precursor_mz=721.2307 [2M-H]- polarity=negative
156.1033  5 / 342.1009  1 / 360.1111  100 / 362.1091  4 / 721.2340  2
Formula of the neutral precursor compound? C18H20ClN3O3. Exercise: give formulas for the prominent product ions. 156.1033 C8H14NO2-. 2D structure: O=C(O)CCC1CCCN(C(=O)c2c[nH]nc2-c2cccc(Cl)c2)C1. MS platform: Bruker timsTOF Pro 2. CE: 20/40/60 eV combined. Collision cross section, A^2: 267.2.
